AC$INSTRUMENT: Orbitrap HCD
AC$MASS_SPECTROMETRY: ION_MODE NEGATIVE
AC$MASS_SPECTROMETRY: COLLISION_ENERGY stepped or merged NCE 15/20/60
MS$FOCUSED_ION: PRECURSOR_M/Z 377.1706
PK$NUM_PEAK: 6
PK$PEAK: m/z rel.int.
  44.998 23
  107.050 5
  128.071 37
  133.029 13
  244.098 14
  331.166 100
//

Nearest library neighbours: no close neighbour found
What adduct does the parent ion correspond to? [M+HCOO]-
Candidate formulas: C13H24F4N2O3 (+0.3 ppm), C19H25FN2S (+0.4 ppm), C11H21FN8O3 (+1.0 ppm), C18H24N2O4 (-3.6 ppm); 17 CHNOPSFCl formulas within 5 ppm
What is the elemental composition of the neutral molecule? C18H24N2O4
Identify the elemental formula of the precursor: C19H25N2O6-
Main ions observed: 331.166 C18H23N2O4-; 244.098 C14H14NO3-; 128.071 C6H10NO2-
Which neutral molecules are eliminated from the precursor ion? CH2O2 (formic acid from the adduct) to 331.166
Elucidated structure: O=C(Cc1cccc(O)c1)N1CCC(C(=O)N2CCOCC2)CC1
